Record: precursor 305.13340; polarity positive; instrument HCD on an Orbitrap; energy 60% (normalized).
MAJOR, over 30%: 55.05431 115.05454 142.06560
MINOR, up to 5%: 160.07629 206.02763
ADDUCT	[M+H]+
PRECURSOR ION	C16H21N2O2S+
FRAGMENTS	206.02763 C10H8NO2S+; 142.06560 C10H8N+; 55.05431 C4H7+
FORMULA	C16H20N2O2S
GROUPS	sulfonamide, benzene ring, pyridine
SMILES	Cc1ccc2cccc(S(=O)(=O)NC(C)C3CCC3)c2n1
